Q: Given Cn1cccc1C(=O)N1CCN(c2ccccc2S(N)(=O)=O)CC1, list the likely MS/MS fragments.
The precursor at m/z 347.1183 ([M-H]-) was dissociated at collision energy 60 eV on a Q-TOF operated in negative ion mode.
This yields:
m/z (Th) | Abundance
---: | ---:
181.009 | 4
156.012 | 38
134.007 | 9
131.061 | 4
124.023 | 2
123.014 | 2
118.066 | 6
117.045 | 17
116.050 | 5
107.037 | 3
92.051 | 100
80.051 | 14
78.973 | 9
77.965 | 8
CCS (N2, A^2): 182.4
